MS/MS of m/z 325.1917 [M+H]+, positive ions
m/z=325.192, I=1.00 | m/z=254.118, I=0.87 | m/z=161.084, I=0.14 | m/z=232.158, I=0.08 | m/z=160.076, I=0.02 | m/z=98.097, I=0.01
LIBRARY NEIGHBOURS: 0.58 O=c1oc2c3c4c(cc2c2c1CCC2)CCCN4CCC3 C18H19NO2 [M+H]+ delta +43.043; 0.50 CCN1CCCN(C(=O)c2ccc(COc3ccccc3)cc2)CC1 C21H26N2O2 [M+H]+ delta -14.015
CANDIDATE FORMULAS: C11H26FN6O2P (+1.6 ppm), C20H24N2O2 (+2.0 ppm), C10H22F2N8O2 (+3.2 ppm), C14H29ClN2O4 (+8.8 ppm); 27 CHNOPSFCl formulas within 10 ppm
FORMULA: C20H24N2O2
RDBE: 10
SMILES: O=C(NCCN1CCCC1)c1ccc(COc2ccccc2)cc1
INSTRUMENT: Bruker timsTOF Pro 2
COLLISION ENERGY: 20 eV
CCS: 191.4
